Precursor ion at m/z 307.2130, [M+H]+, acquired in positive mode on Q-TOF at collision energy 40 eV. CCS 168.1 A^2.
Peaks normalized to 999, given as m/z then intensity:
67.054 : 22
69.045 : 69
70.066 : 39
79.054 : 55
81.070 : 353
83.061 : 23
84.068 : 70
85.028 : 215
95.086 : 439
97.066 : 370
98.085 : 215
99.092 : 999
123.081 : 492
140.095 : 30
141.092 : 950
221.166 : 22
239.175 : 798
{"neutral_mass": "306.2056", "formula": "C16H26N4O2", "smiles": "CN1CCN(C(=O)CCC2CCCCO2)CC1c1ncc[nH]1"}
